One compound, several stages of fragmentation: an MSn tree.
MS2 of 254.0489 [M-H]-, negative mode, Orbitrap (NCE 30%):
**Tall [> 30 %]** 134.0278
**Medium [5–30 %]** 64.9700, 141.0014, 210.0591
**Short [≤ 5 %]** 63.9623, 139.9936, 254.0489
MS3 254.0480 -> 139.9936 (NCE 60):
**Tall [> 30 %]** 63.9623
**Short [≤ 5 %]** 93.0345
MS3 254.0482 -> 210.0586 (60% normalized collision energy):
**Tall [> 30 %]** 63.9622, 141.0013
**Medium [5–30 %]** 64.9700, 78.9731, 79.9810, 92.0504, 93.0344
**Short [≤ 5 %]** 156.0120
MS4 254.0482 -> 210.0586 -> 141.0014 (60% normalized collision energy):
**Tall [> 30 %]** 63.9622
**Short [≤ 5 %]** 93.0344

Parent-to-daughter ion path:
C11H12NO4S- -(C5H8NO2)-> C6H4O2S-
C11H12NO4S- -(CO2)-> C10H12NO2S- -(C4H7N)-> C6H5O2S-
Question: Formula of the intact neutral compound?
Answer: C11H13NO4S
Question: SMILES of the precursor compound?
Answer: O=C(O)c1cccc(S(=O)(=O)N2CCCC2)c1
